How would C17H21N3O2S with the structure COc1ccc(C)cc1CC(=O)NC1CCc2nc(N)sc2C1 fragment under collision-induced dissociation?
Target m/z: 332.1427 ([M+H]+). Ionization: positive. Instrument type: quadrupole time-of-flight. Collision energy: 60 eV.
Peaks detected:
67.055:16 77.039:67[C6H5+] 79.055:28[C6H7+] 82.065:5[C5H8N+] 93.058:9[C6H7N+] 94.066:41[C6H8N+] 99.027:17 103.055:22[C8H7+] 105.071:100[C8H9+] 109.012:10[C6H5S+] 111.027:75 119.061:7 126.038:38[C6H8NS+] 127.033:41[C5H7N2S+] 135.081:13[C9H11O+] 136.022:9[C7H6NS+] 151.034:18[C7H7N2S+] 153.049:66[C7H9N2S+] 170.075:10[C7H12N3S+] 196.054:11[C8H10N3OS+]
Collision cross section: 176.6
